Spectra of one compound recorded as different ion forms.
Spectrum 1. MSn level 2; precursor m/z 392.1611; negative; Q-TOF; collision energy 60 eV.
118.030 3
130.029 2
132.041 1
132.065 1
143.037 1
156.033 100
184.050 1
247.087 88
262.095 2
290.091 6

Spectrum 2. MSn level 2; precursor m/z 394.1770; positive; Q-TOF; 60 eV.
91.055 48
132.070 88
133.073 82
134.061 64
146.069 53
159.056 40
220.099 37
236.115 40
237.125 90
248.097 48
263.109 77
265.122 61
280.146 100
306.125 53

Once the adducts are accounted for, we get 393.1684 from 392.1611 as [M-H]-; 393.1697 from 394.1770 as [M+H]+.
Give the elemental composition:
C22H23N3O4
Assign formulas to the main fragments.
from the [M+H]+ precursor, 306.125 C18H16N3O2+; 280.146 C17H18N3O+; 91.055 C7H7+
2D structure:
COc1ccc(-c2cc(NC(=O)C3COCCO3)n(-c3cccc(C)c3)n2)cc1
